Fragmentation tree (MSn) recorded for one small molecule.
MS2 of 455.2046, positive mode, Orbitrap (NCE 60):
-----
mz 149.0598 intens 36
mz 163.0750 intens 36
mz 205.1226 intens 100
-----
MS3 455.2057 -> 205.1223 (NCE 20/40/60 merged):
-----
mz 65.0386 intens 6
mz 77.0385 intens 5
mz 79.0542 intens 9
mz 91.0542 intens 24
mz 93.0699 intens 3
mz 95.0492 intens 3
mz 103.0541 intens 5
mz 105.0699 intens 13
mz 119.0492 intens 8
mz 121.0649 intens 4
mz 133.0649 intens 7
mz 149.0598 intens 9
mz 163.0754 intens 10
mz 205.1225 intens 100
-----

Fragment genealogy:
C24H32NaO7+ -(C11H15NaO5)-> C13H17O2+
{"adduct": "[M+Na]+", "formula": "C24H32O7", "class": "Tannins / Hydrolyzable tannins", "smiles": "COc1cc2c(c(OC)c1OC)-c1c(cc(OC)c(OC)c1OC)CC(C)(O)C(C)C2", "name": "Schisandrin", "main_family": "Schisandraceae"}
